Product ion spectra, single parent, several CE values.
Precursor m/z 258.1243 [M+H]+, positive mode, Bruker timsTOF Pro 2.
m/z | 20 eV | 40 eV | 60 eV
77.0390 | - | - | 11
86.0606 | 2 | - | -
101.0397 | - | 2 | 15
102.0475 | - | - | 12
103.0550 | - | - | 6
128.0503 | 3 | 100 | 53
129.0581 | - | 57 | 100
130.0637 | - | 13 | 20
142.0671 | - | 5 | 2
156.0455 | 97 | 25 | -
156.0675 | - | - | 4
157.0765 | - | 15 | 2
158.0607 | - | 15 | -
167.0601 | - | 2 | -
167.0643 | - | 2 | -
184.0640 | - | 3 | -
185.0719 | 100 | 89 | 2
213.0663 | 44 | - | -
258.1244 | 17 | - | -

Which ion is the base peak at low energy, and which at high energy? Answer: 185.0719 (C11H9N2O+) and 129.0581 (C9H7N+), respectively.
FRAGMENTS	213.0663 C12H9N2O2+; 185.0719 C11H9N2O+; 158.0607 C10H8NO+; 157.0765 C10H9N2+; 156.0455 C10H6NO+; 129.0581 C9H7N+; 128.0503 C9H6N+; 77.0390 C6H5+
FORMULA	C14H15N3O2
SMILES	CN(C)C(=O)CNC(=O)c1cncc2ccccc12
